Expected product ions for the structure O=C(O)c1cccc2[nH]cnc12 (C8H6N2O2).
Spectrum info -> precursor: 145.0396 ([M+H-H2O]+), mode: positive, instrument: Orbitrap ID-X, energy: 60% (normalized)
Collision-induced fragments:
| peak | m/z | intensidade |
| --- | --- | --- |
| 1 | 63.0226 | 52 |
| 2 | 64.0179 | 5 |
| 3 | 81.0331 | 11 |
| 4 | 90.0335 | 100 |
| 5 | 117.0443 | 20 |
